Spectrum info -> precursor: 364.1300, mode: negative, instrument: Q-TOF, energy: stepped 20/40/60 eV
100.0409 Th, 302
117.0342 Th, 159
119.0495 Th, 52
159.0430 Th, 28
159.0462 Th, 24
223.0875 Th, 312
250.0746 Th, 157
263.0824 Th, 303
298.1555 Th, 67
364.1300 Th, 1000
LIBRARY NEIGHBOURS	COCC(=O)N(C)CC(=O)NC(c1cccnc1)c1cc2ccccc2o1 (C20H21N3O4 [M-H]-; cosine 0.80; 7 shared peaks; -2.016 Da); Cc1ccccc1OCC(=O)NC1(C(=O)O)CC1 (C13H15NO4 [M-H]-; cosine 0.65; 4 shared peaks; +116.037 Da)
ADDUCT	[M-H]-
FORMULA	C20H19N3O4
FRAGMENTS	263.0824 C16H11N2O2-, 250.0746 C15H10N2O2-, 223.0875 C14H11N2O-, 117.0342 C8H5O-, 100.0409 C4H6NO2-
SMILES	O=C(CN1CCOCC1=O)NC(c1cccnc1)c1cc2ccccc2o1
NAME	N-[(1-benzofuran-2-yl)(pyridin-3-yl)methyl]-2-(3-oxomorpholin-4-yl)acetamide
